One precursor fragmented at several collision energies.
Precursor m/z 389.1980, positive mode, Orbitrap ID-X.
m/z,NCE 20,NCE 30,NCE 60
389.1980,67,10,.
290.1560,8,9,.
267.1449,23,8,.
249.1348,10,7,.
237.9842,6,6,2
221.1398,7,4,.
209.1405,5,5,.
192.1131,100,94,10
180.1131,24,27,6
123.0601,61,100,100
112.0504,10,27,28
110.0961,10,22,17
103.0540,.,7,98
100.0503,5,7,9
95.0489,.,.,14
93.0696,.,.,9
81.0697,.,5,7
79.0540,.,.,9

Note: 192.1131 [C10H14N3O+] is the top peak at low CE, replaced by 123.0601 [C8H8F+] once the energy is high.
1. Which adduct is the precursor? [M+H]+
2. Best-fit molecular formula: C20H25FN4O3
3. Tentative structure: Cn1c(C2C(C3CC3)CCN2C(=O)COCCc2cccc(F)c2)n[nH]c1=O
